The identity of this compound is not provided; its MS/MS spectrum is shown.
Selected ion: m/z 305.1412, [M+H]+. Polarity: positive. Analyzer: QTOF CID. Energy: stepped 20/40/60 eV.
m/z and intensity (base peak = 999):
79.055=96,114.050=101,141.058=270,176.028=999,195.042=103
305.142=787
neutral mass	304.1342
precursor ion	C17H22ClN2O+
fragments	176.028 C10H7ClN+; 141.058 C10H7N+; 79.055 C6H7+
formula	C17H21ClN2O
rdbe	8
groups	alcohol, tertiary amine, benzene ring, pyridine, piperidine, aryl chloride
smiles	CC1CC(CO)CCN1Cc1cc(Cl)cc2cccnc12
